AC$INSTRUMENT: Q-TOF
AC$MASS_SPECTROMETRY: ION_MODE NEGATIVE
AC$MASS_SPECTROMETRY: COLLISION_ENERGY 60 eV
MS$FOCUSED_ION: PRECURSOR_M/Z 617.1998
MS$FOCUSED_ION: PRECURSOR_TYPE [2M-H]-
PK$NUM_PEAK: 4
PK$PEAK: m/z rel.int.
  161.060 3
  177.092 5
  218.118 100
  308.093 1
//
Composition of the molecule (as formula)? C15H19NO4S
What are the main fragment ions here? 218.118 C13H16NO2-
Tentative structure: COc1ccc(CCC(=O)NC2(C(=O)O)CCSC2)cc1
